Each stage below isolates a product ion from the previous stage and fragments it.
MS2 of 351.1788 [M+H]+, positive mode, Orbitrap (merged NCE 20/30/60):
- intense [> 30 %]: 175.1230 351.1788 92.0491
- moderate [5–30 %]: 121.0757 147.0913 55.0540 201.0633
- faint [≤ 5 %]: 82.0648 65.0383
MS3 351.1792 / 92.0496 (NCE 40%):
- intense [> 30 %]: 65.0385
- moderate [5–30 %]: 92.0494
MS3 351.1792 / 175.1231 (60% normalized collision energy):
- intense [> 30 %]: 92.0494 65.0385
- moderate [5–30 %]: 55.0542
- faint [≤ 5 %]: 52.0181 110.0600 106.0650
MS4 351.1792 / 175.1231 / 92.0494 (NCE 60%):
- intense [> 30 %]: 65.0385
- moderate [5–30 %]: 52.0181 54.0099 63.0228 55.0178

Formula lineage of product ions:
C18H22F3N4+, minus C12H16F3N3 gives C6H6N+
C18H22F3N4+, minus C7H7F3N2 gives C11H15N2+, minus C5H9N gives C6H6N+
Molecular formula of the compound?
C18H21F3N4
Inferred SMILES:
CN(c1ncccc1C(F)(F)F)C1CCCN(Cc2ccncc2)C1
